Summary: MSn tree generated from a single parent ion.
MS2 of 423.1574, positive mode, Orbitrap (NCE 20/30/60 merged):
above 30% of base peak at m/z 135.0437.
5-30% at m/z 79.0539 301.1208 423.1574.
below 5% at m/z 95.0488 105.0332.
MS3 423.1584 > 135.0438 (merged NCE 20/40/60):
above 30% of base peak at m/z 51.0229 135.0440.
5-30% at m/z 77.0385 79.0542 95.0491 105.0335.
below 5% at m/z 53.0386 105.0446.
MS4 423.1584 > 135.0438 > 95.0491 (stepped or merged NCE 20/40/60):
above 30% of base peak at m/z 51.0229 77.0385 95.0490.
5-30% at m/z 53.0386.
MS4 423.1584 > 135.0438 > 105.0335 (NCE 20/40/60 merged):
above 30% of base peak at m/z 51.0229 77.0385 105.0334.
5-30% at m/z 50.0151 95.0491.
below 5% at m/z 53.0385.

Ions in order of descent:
C21H20FN6O3+ -(C13H13FN6O)-> C8H7O2+ -(C2O)-> C6H7O+
C21H20FN6O3+ -(C13H13FN6O)-> C8H7O2+ -(CH2O)-> C7H5O+
1. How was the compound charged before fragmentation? [M+H]+
2. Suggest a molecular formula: C21H19FN6O3
3. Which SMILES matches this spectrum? OCCNc1nc(NCc2ccc3c(c2)OCO3)nc2c1cnn2-c1ccc(F)cc1
